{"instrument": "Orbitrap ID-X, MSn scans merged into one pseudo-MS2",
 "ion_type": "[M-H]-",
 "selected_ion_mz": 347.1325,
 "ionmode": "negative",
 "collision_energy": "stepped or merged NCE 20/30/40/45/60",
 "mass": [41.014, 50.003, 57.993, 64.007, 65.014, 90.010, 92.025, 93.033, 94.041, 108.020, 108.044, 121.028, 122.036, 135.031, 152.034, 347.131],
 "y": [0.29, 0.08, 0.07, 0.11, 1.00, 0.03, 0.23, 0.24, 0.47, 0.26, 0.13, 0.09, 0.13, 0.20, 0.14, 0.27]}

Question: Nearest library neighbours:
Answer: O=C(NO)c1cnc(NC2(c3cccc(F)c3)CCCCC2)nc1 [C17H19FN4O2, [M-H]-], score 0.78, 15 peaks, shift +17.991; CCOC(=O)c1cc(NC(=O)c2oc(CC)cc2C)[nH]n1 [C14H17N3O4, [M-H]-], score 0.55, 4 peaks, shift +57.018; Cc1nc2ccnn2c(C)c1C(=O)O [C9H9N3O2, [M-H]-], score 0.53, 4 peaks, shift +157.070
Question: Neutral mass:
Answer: 348.1398
Question: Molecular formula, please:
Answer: C17H18F2N4O2
Question: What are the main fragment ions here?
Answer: 135.031 C5H3N4O-, 108.020 C4H2N3O-, 94.041 C4H4N3-, 93.033 C4H3N3-, 92.025 C4H2N3-
Question: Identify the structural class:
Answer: Pyrimidines and pyrimidine derivatives
Question: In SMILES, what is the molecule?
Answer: O=C(NO)c1cnc(NC2(c3ccccc3)CCC(F)(F)CC2)nc1
